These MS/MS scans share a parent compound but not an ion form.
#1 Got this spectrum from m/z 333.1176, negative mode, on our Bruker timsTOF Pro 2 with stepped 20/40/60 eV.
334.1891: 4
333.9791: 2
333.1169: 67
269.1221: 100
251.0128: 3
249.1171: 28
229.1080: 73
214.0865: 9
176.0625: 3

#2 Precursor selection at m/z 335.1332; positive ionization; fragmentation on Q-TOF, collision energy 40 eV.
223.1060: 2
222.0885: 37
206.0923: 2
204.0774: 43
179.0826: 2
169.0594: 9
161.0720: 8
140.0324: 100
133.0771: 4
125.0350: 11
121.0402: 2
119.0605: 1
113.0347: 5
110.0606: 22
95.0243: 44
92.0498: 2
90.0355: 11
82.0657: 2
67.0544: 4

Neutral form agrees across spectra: 334.1249 from 333.1176 as [M-H]-; 334.1259 from 335.1332 as [M+H]+.
Formula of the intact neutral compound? C13H17F3N4O3
Key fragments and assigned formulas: from the [M+H]+ precursor, 222.0885 C10H12N3O3+, 140.0324 C4H5F3NO+, 125.0350 C5H5N2O2+, 110.0606 C6H8NO+, 95.0243 C4H3N2O+
Structure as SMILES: CN(CC(F)(F)F)C(=O)N1CCC(n2ccc(C(=O)O)n2)CC1
